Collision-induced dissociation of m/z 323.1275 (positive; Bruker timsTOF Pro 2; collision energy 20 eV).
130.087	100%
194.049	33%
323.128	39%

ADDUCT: [M+H]+
CANDIDATE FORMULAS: C10H22ClF3N4S (-1.1 ppm), C15H19ClN4O2 (+1.8 ppm), C13H18ClF3N4 (+9.4 ppm); 57 CHNOPSFCl formulas within 10 ppm
FORMULA: C15H19ClN4O2
PRECURSOR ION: C15H20ClN4O2+
NAME: (3S,5S)-1-{[5-(4-chlorophenyl)-4-methyl-4H-1,2,4-triazol-3-yl]methyl}-5-(hydroxymethyl)pyrrolidin-3-ol
SMILES: Cn1c(CN2CC(O)CC2CO)nnc1-c1ccc(Cl)cc1
